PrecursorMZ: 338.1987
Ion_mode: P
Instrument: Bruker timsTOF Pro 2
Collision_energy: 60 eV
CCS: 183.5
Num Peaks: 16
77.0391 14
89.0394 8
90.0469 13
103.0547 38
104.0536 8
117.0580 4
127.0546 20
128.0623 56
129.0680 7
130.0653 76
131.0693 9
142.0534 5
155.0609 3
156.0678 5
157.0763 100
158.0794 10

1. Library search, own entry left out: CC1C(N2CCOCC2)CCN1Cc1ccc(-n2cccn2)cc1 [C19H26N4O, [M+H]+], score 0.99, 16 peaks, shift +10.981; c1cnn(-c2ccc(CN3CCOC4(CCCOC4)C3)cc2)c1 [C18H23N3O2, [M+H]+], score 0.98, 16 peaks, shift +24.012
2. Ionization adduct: [M+H]+
3. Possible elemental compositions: C15H31NO5S (-2.6 ppm), C19H23N5O (+3.4 ppm), C17H33Cl2NO (-7.4 ppm), C16H29F2NO2S (+8.1 ppm); 22 CHNOPSFCl formulas within 10 ppm
4. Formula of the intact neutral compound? C19H23N5O
5. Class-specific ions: 77.0391 = phenyl
6. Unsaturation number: 11
7. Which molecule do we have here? 2-[(4-methyl-1H-pyrazol-1-yl)methyl]-4-{[4-(1H-pyrazol-1-yl)phenyl]methyl}morpholine
8. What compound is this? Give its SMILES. Cc1cnn(CC2CN(Cc3ccc(-n4cccn4)cc3)CCO2)c1
